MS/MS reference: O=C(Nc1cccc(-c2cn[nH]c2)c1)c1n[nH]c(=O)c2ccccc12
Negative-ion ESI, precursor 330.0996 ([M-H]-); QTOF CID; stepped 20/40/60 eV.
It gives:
102.036 5
117.046 3
145.041 76
184.052 34
287.093 3
330.100 100
